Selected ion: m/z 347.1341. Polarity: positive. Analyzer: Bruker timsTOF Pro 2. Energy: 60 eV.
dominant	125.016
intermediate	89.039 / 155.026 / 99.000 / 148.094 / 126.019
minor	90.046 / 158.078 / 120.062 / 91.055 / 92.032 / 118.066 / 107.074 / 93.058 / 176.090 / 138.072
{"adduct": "[M+H]+", "formula": "C16H21ClF2N2O2", "smiles": "COc1cc(Cl)ccc1CNC(=O)C1CCN(CC(F)F)CC1"}
